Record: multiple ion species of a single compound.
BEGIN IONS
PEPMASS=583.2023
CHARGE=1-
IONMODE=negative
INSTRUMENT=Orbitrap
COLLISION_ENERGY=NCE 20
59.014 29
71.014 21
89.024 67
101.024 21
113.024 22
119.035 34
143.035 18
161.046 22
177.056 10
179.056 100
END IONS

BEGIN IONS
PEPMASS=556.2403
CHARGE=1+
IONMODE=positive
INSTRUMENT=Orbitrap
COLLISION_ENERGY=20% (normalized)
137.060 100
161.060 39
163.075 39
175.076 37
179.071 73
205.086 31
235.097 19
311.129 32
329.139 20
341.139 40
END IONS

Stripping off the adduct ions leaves 538.2041 from 583.2023 as [M+HCOO]-; 538.2065 from 556.2403 as [M+NH4]+.
formula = C26H34O12
fragments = from the [M+HCOO]- precursor, 179.056 C6H11O6-, 119.035 C4H7O4-, 113.024 C5H5O3-, 89.024 C3H5O3-, 59.014 C2H3O2-
smiles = C(OC1OC(CO)C(O)C(O)C1O)(c1ccc(OC)c(O)c1)C(CO)Oc1ccc(C=CCO)cc1OC
